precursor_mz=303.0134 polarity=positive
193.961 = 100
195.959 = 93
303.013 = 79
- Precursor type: [M+H]+
- Proposed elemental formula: C14H11BrN2O
- Can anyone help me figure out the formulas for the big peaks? 193.961 C8H5BrN+
- What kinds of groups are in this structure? nitrile, benzene ring, pyridine, aryl bromide
- What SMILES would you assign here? Cc1ccn(Cc2ccc(C#N)cc2Br)c(=O)c1
- MS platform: Bruker timsTOF Pro 2
- Energy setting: 20 eV
- Collision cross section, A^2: 161.5
